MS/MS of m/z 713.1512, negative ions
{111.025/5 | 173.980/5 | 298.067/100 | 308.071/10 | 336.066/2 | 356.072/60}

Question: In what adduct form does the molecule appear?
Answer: [2M-H]-
Question: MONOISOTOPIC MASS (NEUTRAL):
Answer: 357.0795
Question: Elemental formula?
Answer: C14H16FN3O5S
Question: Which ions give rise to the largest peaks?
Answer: 111.025 C6H4FO-
Question: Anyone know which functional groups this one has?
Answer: carboxylic acid; sulfonamide; benzene ring; pyrazole; aryl fluoride
Question: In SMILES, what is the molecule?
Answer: CC(C)n1ccc(NS(=O)(=O)c2ccc(OCC(=O)O)c(F)c2)n1
Question: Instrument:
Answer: Bruker timsTOF Pro 2
Question: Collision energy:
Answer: 20/40/60 eV combined
Question: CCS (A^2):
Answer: 237.4
